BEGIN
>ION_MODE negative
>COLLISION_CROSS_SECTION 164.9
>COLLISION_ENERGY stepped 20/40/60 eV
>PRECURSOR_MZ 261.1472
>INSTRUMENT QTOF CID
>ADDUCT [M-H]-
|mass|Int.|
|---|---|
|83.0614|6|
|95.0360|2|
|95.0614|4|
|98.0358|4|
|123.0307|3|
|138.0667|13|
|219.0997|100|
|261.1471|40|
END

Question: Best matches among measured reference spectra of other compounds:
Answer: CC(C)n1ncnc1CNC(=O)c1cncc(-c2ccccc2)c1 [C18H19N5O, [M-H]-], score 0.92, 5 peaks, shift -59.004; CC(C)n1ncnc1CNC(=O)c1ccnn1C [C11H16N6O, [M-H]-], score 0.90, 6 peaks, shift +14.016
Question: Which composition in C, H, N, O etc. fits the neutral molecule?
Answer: C12H18N6O
Question: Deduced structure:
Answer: Cc1cc(C(=O)NCc2nncn2C(C)C)n(C)n1
